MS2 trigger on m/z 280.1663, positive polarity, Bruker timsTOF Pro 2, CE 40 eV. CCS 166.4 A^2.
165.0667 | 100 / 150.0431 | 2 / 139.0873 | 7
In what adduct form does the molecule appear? [M+H]+. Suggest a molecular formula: C14H21N3O3. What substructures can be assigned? urea; pyridine. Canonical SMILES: Cc1cc(=O)n(C)cc1NC(=O)NC(C)C1CCCO1.
